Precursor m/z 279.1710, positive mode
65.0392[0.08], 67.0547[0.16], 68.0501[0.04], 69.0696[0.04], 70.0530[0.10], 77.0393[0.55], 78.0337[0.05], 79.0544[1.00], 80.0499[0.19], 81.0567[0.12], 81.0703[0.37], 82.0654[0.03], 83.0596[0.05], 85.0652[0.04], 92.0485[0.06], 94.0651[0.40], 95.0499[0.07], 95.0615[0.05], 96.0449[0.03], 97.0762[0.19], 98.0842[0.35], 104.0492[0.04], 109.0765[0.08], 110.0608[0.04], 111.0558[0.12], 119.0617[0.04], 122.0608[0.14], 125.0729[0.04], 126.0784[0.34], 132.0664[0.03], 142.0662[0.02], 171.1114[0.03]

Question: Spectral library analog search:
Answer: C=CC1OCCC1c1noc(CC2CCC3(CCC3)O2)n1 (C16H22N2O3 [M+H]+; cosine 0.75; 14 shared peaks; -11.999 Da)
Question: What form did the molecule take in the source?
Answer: [M+H]+
Question: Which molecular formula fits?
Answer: C15H22N2O3
Question: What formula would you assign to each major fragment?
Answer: 126.0784 C6H10N2O+; 98.0842 C5H10N2+; 81.0703 C6H9+; 79.0544 C6H7+; 77.0393 C6H5+
Question: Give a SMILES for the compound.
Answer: COCC1(c2noc(C3CC3C3CC3)n2)CCOCC1
Question: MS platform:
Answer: Bruker timsTOF Pro 2
Question: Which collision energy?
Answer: 60 eV
Question: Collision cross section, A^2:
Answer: 167.6
